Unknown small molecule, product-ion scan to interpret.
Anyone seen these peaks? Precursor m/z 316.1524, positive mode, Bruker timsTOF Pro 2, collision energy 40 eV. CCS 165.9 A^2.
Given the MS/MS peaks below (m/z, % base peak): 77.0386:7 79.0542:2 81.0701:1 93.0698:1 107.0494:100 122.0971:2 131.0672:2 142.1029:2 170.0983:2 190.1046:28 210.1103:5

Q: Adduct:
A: [M+H]+
Q: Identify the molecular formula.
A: C16H20F3NO2
Q: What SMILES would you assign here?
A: CN(Cc1ccc(O)cc1)C(=O)C1CCCCC1C(F)(F)F
